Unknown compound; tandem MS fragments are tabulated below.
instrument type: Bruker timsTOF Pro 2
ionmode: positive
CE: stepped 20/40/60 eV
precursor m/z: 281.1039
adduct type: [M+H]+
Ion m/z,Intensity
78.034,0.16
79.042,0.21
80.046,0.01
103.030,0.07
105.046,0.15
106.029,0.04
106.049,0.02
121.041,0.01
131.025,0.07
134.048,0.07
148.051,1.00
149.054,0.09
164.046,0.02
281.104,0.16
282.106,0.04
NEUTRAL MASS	280.0960
PRECURSOR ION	C15H13N4O2+
FRAGMENTS	105.046 C6H5N2+, 79.042 C5H5N+, 78.034 C5H4N+
FORMULA	C15H12N4O2
RDBE	12
GROUPS	amide, benzene ring, pyridine
SMILES	Cc1ccc(-c2nonc2NC(=O)c2cccnc2)cc1
